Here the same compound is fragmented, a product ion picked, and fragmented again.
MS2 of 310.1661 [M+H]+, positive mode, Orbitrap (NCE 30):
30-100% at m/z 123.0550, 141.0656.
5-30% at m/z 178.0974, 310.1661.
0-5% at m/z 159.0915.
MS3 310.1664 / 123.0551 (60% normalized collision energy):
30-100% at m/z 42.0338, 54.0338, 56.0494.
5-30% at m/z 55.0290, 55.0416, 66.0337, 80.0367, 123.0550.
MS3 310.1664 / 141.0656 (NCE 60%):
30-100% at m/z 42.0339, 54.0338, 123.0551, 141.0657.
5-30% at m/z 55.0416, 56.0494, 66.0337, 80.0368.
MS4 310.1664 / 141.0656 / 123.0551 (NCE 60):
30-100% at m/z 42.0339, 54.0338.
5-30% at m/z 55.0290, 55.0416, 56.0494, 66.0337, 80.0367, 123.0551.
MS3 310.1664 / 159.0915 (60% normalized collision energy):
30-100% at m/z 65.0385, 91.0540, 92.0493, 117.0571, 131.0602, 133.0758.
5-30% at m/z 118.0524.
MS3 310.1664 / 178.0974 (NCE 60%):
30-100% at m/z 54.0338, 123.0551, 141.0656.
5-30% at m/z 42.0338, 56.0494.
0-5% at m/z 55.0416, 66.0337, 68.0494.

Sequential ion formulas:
C17H20N5O+, minus C11H13N3 gives C6H7N2O+
C17H20N5O+, minus C7H9N3O gives C10H11N2+
C17H20N5O+, minus C8H8N2 gives C9H12N3O+
Formula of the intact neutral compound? C17H19N5O. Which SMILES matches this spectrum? Cc1cc(C(=O)N2CC(n3c(C)nc4ccccc43)C2)nn1C.
